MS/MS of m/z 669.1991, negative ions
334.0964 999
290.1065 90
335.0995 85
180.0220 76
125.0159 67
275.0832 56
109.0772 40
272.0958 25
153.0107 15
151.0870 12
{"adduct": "[2M-H]-", "formula": "C16H18ClN3O3", "fragments": "334.0964 C16H17ClN3O3-, 290.1065 C15H17ClN3O-, 180.0220 C9H7ClNO-, 125.0159 C7H6Cl-, 109.0772 C6H9N2-", "smiles": "CCc1cc(C(=O)N(CC(=O)O)Cc2ccc(Cl)cc2)n(C)n1", "name": "2-{N-[(4-chlorophenyl)methyl]-1-(3-ethyl-1-methyl-1H-pyrazol-5-yl)formamido}acetic acid", "instrument": "Bruker timsTOF Pro 2", "collision_energy": "20/40/60 eV combined", "ccs": "257.7"}
